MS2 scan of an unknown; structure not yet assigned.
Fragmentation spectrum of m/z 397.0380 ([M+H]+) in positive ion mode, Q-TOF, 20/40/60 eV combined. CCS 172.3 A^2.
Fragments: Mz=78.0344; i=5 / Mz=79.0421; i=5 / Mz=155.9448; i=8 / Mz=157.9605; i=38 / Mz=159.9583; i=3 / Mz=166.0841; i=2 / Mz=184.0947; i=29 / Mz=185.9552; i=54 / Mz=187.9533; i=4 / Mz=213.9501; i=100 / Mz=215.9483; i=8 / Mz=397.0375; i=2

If [M+H]+ is correct, the neutral compound is 397.0380 - 1.0073 = 396.0307 Da.
The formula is C14H16BrF3N2O3 (+2.7 ppm, RDBE 6).
Which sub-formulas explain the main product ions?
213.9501 C7H5BrNO2+, loss of C7H12F3NO
185.9552 C6H5BrNO+, loss of C8H12F3NO2
184.0947 C7H13F3NO+, loss of C7H4BrNO2
157.9605 C5H5BrN+, loss of C9H12F3NO3
155.9448 C5H3BrN+, loss of C9H14F3NO3
79.0421 C5H5N+, loss of C9H12BrF3NO3
Matched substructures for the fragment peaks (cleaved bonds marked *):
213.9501 *C(=O)Cn1cc(Br)ccc1=O
185.9552 *Cn1cc(Br)ccc1=O
184.0947 *N1CCCC(O)(C(F)(F)F)CC1
Taken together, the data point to O=C(Cn1cc(Br)ccc1=O)N1CCCC(O)(C(F)(F)F)CC1 (C14H16BrF3N2O3).
